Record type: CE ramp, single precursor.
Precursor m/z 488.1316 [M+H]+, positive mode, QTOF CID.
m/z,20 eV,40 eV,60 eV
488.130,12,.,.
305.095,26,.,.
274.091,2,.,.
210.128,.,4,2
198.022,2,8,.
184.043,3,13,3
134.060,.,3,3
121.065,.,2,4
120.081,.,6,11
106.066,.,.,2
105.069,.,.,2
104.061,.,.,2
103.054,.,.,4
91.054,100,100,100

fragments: 305.095 C15H17N2O3S+, 184.043 C8H10NO2S+, 120.081 C8H10N+, 91.054 C7H7+
formula: C23H25N3O5S2
smiles: Cc1ccc(S(=O)(=O)NCc2ccccc2)cc1C(=O)NC(C)c1ccc(S(N)(=O)=O)cc1
